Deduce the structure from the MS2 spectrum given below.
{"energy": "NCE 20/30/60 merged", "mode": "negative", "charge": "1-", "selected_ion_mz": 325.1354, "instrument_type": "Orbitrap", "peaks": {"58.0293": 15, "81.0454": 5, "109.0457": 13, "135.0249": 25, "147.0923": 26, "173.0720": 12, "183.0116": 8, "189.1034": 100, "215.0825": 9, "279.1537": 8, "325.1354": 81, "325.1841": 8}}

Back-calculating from [M-H]-, 325.1354 + 1.0073 yields a neutral mass of 326.1427 Da.
Note: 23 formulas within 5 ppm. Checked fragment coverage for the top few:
C19H19FN2O2 -1.2 ppm, 97%
C14H20ClFN6 +1.5 ppm, 86%
C12H16F2N8O +3.6 ppm, 92%
C16H20F2N2O3 -4.7 ppm, 93%
Selected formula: C19H19FN2O2 (error -1.2 ppm, RDBE 11).
Subformula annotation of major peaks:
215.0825 C12H11N2O2-, loss of C7H7F
189.1034 C11H13N2O-, loss of C8H5FO
173.0720 C10H9N2O-, loss of C9H9FO
147.0923 C9H11N2-, loss of C10H7FO2
135.0249 C8H4FO-, loss of C11H14N2O
109.0457 C7H6F-, loss of C12H12N2O2
58.0293 C2H4NO-, loss of C17H14FNO
Annotation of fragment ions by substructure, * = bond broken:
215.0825 *C(=O)N1CCCc2c(NC(C)=O)cccc21
189.1034 *N1CCCc2c(NC(C)=O)cccc21
147.0923 *Nc1cccc2c1CCCN2*
135.0249 *C(=O)Cc1cccc(F)c1
Record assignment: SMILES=CC(=O)Nc1cccc2c1CCCN2C(=O)Cc1cccc(F)c1; formula=C19H19FN2O2
